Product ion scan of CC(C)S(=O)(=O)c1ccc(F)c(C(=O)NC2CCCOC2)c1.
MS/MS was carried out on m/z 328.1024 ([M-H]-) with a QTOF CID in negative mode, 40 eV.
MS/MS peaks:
m/z,Relative,assignment
157.985,100,C6H3FO2S-
201.039,98,C9H10FO2S-
107.017,83,C3H7O2S-
94.022,52,C6H3F-
110.017,48,
63.963,11,O2S-
181.030,3,
CCS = 179.6
